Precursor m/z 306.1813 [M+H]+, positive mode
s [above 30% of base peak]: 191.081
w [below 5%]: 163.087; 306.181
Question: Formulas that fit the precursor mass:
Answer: C16H23N3O3 (+0.3 ppm), C11H24ClN7O (+3.1 ppm), C13H24FN3O4 (-3.5 ppm), C10H24N7O2P (+3.6 ppm), C11H23F4N3O2 (+4.5 ppm); 7 CHNOPSFCl formulas within 5 ppm
Question: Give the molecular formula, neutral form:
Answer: C16H23N3O3
Question: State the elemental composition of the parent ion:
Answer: C16H24N3O3+
Question: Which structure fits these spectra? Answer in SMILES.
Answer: CC(C(=O)NCC1CCOCC1)n1nc2c(cc1=O)CCC2
Question: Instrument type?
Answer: Orbitrap ID-X
Question: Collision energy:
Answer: NCE 15%
